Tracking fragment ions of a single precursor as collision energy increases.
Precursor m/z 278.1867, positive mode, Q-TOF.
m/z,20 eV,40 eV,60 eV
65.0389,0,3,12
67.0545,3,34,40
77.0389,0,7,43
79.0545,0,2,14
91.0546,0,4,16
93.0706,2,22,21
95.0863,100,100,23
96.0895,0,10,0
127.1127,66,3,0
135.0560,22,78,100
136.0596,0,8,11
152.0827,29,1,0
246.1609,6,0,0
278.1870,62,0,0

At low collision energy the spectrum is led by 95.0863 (C7H11+); at high energy, 135.0560 (C7H7N2O+) takes over.
{"adduct": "[M+H]+", "fragments": "152.0827 C7H10N3O+; 135.0560 C7H7N2O+; 127.1127 C8H15O+; 95.0863 C7H11+; 93.0706 C7H9+; 91.0546 C7H7+; 79.0545 C6H7+; 67.0545 C5H7+", "formula": "C15H23N3O2", "smiles": "COC1(C)CC(NC(=O)c2n[nH]c3c2CCC3)C1(C)C", "name": "N-(3-methoxy-2,2,3-trimethylcyclobutyl)-1H,4H,5H,6H-cyclopenta[c]pyrazole-3-carboxamide"}
